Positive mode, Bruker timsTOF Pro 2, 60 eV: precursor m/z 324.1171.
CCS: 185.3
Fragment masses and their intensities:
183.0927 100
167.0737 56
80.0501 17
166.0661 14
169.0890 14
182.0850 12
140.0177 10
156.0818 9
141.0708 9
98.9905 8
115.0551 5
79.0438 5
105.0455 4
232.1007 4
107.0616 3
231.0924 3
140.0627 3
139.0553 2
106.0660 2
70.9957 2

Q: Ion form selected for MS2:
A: [M+H]+
Q: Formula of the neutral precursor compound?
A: C18H17N3OS
Q: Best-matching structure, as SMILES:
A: Cc1nc(C(=O)NC(c2ccccc2)c2ccncc2)c(C)s1
